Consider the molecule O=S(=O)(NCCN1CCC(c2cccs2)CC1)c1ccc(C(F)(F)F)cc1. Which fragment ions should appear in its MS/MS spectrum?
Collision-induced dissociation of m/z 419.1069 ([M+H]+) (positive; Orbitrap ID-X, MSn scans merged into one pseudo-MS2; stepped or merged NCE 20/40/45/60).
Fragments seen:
145.0258 999 C7H4F3+
419.1066 461 C18H22F3N2O2S2+
194.0997 415 C11H16NS+
173.0321 277
109.0105 262 C6H5S+
75.0228 202 C6H3+
180.0841 186 C10H14NS+
65.0385 177 C5H5+
123.0351 130
44.0494 111 C2H6N+
58.0650 104 C3H8N+
113.0396 104
70.0650 89 C4H8N+
208.9879 84 C7H4F3O2S+
84.0806 83 C5H10N+
252.0300 79 C9H9F3NO2S+
56.0494 70 C3H6N+
125.0196 69 C7H3F2+
97.0105 69 C5H5S+
163.0364 64
